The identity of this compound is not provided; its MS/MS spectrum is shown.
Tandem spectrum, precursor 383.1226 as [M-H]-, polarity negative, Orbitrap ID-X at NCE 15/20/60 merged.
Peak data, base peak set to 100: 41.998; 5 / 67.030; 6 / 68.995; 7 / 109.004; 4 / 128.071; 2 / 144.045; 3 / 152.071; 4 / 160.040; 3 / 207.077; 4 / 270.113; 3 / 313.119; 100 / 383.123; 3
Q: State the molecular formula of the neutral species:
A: C18H19F3N2O4
Q: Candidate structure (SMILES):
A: C1COCCC1c1nc(C(=O)NCC(O)(c2ccccc2)C(F)(F)F)co1
